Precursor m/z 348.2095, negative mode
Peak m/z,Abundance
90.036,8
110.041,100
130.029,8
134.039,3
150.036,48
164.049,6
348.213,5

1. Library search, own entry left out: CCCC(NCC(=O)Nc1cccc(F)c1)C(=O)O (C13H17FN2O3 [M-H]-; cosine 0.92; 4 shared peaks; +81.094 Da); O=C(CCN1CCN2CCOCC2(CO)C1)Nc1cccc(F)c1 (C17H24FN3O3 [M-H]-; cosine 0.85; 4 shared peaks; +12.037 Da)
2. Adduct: [M-H]-
3. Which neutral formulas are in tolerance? C19H28FN3O2 (+0.6 ppm), C22H27N3O (+3.9 ppm), C14H28F5N3O (+4.4 ppm); 19 CHNOPSFCl formulas within 10 ppm
4. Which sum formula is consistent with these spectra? C19H28FN3O2
5. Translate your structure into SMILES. O=C(CCN1CCC(CN2CCOCC2)CC1)Nc1cccc(F)c1
6. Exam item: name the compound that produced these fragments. N-(3-fluorophenyl)-3-{4-[(morpholin-4-yl)methyl]piperidin-1-yl}propanamide
7. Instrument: Bruker timsTOF Pro 2
8. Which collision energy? 60 eV
9. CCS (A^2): 191.1
